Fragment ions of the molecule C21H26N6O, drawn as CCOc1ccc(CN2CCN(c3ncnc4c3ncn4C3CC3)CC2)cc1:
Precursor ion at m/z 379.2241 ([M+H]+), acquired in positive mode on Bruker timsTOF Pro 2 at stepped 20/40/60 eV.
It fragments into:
77.039:7[C6H5+] 107.050:100[C7H7O+] 135.081:83[C9H11O+] 243.136:3[C12H15N6+] 379.225:8[C21H27N6O+]
